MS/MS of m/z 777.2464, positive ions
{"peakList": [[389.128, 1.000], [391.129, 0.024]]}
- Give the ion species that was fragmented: [2M+H]+
- Which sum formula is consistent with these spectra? C18H20N4O4S
- Which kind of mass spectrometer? Bruker timsTOF Pro 2
- CE: 20 eV
- Collision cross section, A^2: 255.9
